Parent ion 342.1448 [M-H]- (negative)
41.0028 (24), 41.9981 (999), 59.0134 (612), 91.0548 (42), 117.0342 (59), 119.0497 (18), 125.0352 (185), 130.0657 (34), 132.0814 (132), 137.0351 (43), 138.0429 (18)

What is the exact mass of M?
343.1532
What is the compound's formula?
C18H21N3O4
Compound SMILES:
c1ccccc1C1COCCN1C(=O)CCc1c(C)[nH]c(=O)[nH]c1=O
Instrument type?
Orbitrap ID-X
Energy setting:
NCE 60
